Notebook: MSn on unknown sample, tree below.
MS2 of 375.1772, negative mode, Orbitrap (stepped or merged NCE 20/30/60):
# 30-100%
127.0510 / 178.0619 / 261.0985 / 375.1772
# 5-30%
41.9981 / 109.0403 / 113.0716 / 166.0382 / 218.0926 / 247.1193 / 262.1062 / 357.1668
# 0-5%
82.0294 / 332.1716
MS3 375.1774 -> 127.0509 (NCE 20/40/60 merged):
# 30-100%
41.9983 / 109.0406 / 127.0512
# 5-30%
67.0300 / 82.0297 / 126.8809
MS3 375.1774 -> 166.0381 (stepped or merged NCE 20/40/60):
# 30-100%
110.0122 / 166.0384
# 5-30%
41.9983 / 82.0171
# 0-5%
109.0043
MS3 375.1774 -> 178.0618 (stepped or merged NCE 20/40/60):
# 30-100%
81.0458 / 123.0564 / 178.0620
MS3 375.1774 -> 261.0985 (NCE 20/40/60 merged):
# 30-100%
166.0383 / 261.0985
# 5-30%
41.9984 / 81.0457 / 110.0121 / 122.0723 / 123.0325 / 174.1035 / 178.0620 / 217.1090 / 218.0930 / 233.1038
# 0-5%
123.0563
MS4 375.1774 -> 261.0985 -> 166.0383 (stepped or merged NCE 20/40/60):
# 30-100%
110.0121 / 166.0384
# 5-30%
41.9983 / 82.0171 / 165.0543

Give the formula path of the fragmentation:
C17H23N6O4- -(C12H16N4O2)-> C5H7N2O2-
C17H23N6O4- -(C9H15N3O2)-> C8H8N3O2-
C17H23N6O4- -(C5H10N2O)-> C12H13N4O3- -(C5H7N2)-> C7H6N2O3-
adduct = [M-H]-
formula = C17H24N6O4
smiles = Cn1cncc1CC(NC(=O)C1CCC(=O)N1)C(=O)N1CCCC1C(N)=O
name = L-Prolinamide,5-oxo-L-prolyl-3-methyl-L-histidyl-
